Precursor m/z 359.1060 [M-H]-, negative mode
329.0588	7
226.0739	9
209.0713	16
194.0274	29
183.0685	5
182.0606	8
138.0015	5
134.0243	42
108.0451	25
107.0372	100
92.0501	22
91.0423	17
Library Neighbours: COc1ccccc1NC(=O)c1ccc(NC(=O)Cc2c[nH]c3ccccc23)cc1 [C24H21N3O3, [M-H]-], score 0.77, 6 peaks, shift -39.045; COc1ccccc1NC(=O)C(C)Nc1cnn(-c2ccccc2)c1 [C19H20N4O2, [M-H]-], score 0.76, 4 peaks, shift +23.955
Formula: C18H20N2O4S
Precursor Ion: C18H19N2O4S-
Fragments: 194.0274 C9H8NO2S-, 134.0243 C7H4NO2-, 108.0451 C6H6NO-, 107.0372 C6H5NO-, 92.0501 C6H6N-
Class: Anilides
Groups: amide, aniline nitrogen, sulfonamide, benzene ring
Smiles: CCOc1ccccc1NC(=O)c1ccccc1NS(=O)(=O)C1CC1
Instrument: Orbitrap ID-X
Collision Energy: NCE 60
